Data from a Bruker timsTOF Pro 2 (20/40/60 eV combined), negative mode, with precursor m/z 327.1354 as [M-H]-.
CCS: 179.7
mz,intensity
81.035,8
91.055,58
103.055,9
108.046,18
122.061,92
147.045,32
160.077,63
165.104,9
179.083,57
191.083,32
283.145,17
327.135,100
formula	C18H20N2O4
precursor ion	C18H19N2O4-
fragments	160.077 C10H10NO-; 122.061 C7H8NO-; 91.055 C7H7-
rdbe	10
smiles	c1(C2CC2)nc(C)c(C(=O)N(C)C(Cc2ccccc2)C(=O)O)o1
